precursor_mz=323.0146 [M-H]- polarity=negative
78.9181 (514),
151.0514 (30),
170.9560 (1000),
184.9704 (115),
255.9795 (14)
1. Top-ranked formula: C12H13BrN4O2
2. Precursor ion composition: C12H12BrN4O2-
3. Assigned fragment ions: 184.9704 C6H6BrN2-; 170.9560 C5H4BrN2-; 78.9181 Br-
4. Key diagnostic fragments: 78.9181 = bromide
5. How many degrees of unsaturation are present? 8
6. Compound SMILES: CC(CC#N)N(C)C(=O)C(=O)Nc1cncc(Br)c1
7. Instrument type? Bruker timsTOF Pro 2
8. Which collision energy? 40 eV
9. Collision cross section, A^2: 177.7
